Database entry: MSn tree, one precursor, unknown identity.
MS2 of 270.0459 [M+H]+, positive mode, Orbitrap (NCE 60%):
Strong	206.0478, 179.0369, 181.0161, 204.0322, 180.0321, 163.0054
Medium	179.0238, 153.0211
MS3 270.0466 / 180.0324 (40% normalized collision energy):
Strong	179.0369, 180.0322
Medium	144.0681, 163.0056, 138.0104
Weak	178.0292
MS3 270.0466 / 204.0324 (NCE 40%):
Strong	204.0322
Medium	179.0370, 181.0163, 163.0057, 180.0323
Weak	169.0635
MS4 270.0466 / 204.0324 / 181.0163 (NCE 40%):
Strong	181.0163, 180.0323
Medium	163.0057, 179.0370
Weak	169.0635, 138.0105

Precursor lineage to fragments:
C11H13ClN3OS+, minus C3H6OS gives C8H7ClN3+
C11H13ClN3OS+, minus CH6OS gives C10H7ClN3+
1. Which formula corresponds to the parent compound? C11H12ClN3OS
2. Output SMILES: C[S+]([O-])CCNc1ccc2cc(Cl)cnc2n1
